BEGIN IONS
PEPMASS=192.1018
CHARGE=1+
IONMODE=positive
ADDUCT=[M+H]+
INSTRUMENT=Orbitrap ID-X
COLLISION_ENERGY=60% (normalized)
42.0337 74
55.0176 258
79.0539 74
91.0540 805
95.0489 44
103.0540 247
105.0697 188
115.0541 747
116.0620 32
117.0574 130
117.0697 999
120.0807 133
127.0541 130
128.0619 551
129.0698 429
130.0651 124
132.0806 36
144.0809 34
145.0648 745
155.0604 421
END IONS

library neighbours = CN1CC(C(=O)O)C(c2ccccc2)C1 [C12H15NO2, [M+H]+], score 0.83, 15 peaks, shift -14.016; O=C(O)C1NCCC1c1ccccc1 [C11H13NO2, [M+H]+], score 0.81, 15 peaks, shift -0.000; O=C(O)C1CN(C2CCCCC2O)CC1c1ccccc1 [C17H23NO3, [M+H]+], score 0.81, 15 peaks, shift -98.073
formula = C11H13NO2
precursor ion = C11H14NO2+
fragments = 145.0648 C10H9O+; 129.0698 C10H9+; 128.0619 C10H8+; 117.0697 C9H9+; 115.0541 C9H7+; 103.0540 C8H7+; 91.0540 C7H7+; 55.0176 C3H3O+
smiles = O=C(O)C1CNCC1c1ccccc1
